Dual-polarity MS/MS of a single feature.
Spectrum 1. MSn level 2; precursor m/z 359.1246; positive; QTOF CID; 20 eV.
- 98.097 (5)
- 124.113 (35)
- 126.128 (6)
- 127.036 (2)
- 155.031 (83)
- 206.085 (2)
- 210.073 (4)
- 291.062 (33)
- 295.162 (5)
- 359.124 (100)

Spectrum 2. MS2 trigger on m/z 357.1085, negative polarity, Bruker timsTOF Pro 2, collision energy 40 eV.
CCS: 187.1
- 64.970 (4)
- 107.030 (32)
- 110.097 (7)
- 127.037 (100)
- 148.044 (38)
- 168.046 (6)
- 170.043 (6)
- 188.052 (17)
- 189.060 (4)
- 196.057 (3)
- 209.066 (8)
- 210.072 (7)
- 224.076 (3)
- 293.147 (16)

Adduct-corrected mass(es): 358.1173 from 359.1246 as [M+H]+, 358.1158 from 357.1085 as [M-H]-.
Q: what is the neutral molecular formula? C16H20F2N2O3S
Top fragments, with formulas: from the [M-H]- precursor, 188.052 C11H7FNO-, 170.043 C8H6F2NO-, 148.044 C5H10NO2S-, 127.037 C7H5F2-, 107.030 C7H4F-
Structure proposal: C1CCCC1NS(=O)(=O)C1CN(C(=O)c2ccc(C(F)F)cc2)C1
